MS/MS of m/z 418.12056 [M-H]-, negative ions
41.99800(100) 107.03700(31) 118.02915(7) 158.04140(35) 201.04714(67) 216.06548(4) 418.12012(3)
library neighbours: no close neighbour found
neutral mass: 419.1293
formula: C20H19F2N3O5
precursor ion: C20H18F2N3O5-
fragments: 216.06548 C12H10NO3-, 118.02915 C7H4NO-, 107.03700 C6H5NO-, 41.99800 CNO-
smiles: O=C(Nc1ccc(OC(F)F)cc1)NC1CC(=O)N(c2ccc3c(c2)OCCO3)C1
instrument: Orbitrap ID-X
collision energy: merged NCE 15/20/60
